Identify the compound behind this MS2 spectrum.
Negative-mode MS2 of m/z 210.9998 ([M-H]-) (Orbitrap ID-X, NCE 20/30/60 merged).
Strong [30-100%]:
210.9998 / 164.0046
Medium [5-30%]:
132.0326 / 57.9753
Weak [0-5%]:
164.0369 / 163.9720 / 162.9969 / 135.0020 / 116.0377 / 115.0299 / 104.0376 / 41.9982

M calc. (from [M-H]-): 210.9998 + 1.0073 = 212.0071 Da
Formula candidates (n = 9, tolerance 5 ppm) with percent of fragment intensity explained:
C7H4N2O6 +0.7 ppm, 2%
C13H2F2O -1.4 ppm, 0%
C7H10ClFO2S -1.6 ppm, 70%
C5H6F2N2O3S +1.7 ppm, 7%
C8H8N2OS2 -3.4 ppm, 99%
Annotation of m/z 57.9753 as CNS- requires C8H8N2OS2; C7H10ClFO2S cannot supply it.
With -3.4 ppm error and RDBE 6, C8H8N2OS2 fits the fragments better than the alternatives.
Fragment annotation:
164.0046 C7H4N2OS-, loss of CH3S
162.9969 C7H3N2OS-, loss of methanethiol (CH4S)
57.9753 CNS-, loss of C7H7NOS
These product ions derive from CSC1=N[S+]([O-])c2ccccc2N1, molecular formula C8H8N2OS2.
